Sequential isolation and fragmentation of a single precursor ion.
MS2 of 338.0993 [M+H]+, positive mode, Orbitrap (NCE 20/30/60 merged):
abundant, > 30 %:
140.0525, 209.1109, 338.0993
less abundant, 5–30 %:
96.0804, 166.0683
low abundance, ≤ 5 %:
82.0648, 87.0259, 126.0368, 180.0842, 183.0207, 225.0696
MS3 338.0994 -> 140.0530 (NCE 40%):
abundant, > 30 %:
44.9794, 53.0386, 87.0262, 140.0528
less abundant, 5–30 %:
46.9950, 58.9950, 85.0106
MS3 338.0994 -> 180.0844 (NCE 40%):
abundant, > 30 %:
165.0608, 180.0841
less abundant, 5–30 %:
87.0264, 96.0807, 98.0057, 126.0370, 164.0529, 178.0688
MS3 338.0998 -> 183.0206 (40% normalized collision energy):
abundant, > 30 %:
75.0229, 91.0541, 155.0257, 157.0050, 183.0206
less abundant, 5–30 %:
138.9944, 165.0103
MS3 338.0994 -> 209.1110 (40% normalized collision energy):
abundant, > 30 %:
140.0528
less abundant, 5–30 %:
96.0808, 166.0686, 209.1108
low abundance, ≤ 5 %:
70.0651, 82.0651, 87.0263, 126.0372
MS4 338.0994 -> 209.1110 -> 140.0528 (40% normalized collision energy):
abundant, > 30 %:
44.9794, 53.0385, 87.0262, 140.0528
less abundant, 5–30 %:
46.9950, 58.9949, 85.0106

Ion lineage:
C15H20N3O2S2+ -(C8H10N2O2S)-> C7H10NS+
C15H20N3O2S2+ -(C5H6N2O2S)-> C10H14NS+
C15H20N3O2S2+ -(C4H3NO2S)-> C11H17N2S+ -(C4H7N)-> C7H10NS+
Anyone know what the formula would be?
C15H19N3O2S2
Write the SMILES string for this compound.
Cc1nc(C2CCCN(Cc3nc(C(=O)O)cs3)C2)sc1C
